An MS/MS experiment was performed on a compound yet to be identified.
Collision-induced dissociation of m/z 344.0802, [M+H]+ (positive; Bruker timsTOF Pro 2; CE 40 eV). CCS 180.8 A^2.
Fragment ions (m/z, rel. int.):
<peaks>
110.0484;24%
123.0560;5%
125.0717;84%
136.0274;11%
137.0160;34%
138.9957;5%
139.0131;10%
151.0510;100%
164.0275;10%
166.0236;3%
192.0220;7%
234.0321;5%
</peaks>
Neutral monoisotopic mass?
343.0724
Formula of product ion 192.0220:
C10H7ClNO+
Elemental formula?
C17H14ClN3O3
Compound:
2-[2-(4-chlorophenyl)-1,3-oxazol-4-yl]-N-(4-methoxypyridin-3-yl)acetamide
Annotated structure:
COc1ccncc1NC(=O)Cc1coc(-c2ccc(Cl)cc2)n1
